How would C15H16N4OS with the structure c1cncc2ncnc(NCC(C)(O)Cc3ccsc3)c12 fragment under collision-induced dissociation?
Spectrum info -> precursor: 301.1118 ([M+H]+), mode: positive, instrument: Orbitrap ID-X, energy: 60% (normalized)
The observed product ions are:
• 97.0103; 100
• 137.0417; 96
• 159.0664; 56
• 103.0538; 13
• 58.9947; 11
• 109.0445; 11
• 132.0552; 9
• 135.0260; 6
• 91.0539; 5
• 199.0983; 4
• 147.0664; 4
• 62.0180; 3
